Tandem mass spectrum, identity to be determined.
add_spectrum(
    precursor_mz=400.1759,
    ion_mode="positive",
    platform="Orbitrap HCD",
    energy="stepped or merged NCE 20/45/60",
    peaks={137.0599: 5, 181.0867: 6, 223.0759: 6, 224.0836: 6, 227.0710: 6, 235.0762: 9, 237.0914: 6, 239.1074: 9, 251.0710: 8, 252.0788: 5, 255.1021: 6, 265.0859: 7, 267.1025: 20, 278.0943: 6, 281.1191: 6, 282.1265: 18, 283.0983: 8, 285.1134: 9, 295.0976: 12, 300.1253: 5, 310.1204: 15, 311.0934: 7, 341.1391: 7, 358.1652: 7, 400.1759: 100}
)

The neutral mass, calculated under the [M+H]+ assumption, is 400.1759 - 1.0073 = 399.1686 Da.
How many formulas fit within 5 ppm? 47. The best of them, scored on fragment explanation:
C15H25N7O4S -0.6 ppm, 94%
C13H27FN5O6P +0.8 ppm, 91%
C22H25NO6 +1.1 ppm, 91%
C12H23F2N7O6 +2.1 ppm, 94%
C14H28F2N5O2PS +4.2 ppm, 78%
Fragment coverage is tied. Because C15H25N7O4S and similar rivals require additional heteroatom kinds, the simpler C22H25NO6 is chosen (+1.1 ppm; RDBE 11).
Explaining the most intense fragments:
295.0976 C18H15O4+, loss of C4H11NO2
285.1134 C17H17O4+, loss of C5H9NO2
267.1025 C17H15O3+, loss of C5H11NO3
239.1074 C16H15O2+, loss of C6H11NO4
235.0762 C16H11O2+, loss of C6H15NO4
Origin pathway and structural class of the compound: Alkaloids; Tyrosine alkaloids; Phenethylisoquinoline alkaloids
What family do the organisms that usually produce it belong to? Colchicaceae
Here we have colchicine, C22H25NO6, whose SMILES is c1(OC)c(OC)cc2c(c1OC)-c1ccc(OC)c(=O)cc1C(NC(C)=O)CC2.
